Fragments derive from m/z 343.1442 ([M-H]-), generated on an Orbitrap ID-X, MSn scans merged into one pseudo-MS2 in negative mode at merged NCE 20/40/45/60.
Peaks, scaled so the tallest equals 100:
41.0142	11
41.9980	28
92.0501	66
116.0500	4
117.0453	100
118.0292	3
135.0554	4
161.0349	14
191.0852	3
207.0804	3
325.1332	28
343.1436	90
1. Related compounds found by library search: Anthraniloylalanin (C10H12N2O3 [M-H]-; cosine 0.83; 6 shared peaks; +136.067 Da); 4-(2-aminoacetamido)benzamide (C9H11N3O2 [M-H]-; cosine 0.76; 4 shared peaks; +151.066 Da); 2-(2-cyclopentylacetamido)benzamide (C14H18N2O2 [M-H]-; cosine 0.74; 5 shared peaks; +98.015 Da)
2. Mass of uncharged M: 344.1525
3. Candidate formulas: C22H20N2O2 (-2.9 ppm), C15H25FN4S2 (+2.9 ppm), C14H22ClFN6O (-3.7 ppm), C14H27ClF2N2OS (+4.1 ppm), C11H25FN4O5S (-4.3 ppm); 31 CHNOPSFCl formulas within 5 ppm
4. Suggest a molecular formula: C22H20N2O2
5. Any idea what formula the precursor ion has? C22H19N2O2-
6. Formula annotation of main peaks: 325.1332 C22H17N2O-; 161.0349 C8H5N2O2-; 135.0554 C7H7N2O-; 118.0292 C7H4NO-; 117.0453 C7H5N2-; 116.0500 C8H6N-; 92.0501 C6H6N-; 41.9980 CNO-
7. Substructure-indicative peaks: 41.9980 = cyanate
8. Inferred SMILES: NC(=O)c1ccccc1NC(=O)c1ccccc1CCc1ccccc1
